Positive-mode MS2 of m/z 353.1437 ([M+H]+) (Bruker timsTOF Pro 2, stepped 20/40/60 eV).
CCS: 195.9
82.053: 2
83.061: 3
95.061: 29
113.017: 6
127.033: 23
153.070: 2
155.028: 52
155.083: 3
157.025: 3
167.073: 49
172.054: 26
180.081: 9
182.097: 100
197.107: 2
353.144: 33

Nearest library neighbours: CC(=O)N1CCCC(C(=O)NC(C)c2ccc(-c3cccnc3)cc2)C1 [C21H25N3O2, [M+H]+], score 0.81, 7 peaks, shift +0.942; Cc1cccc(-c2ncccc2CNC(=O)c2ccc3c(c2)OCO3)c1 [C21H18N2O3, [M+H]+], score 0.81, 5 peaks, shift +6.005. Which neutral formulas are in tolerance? C19H20N4OS (+1.8 ppm), C18H24O5S (+5.6 ppm), C11H21FN6O4S (+10.0 ppm); 78 CHNOPSFCl formulas within 10 ppm. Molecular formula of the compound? C19H20N4OS. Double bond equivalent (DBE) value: 12. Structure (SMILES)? CC(NC(=O)CSc1nccn1C)c1ccc(-c2ccncc2)cc1.
